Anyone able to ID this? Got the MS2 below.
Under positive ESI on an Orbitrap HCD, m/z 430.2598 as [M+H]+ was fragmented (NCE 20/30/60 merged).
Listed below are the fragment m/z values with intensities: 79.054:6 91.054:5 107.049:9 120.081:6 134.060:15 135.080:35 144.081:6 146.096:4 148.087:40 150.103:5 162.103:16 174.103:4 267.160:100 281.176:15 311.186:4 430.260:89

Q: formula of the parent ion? C26H32N5O+. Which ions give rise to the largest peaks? 281.176 C17H21N4+; 267.160 C16H19N4+; 162.103 C9H12N3+; 148.087 C8H10N3+; 144.081 C10H10N+; 135.080 C9H11O+; 134.060 C8H8NO+; 107.049 C7H7O+. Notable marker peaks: 91.054 = benzyl/tropylium. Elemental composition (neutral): C26H31N5O. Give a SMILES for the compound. CCOc1cccc(CN2CCc3nc(N4CCN(c5ccccc5)CC4)ncc3C2)c1. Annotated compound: 1-{6-[(3-ETHOXYPHENYL)METHYL]-5H,6H,7H,8H-PYRIDO[4,3-D]PYRIMIDIN-2-YL}-4-PHENYLPIPERAZINE.
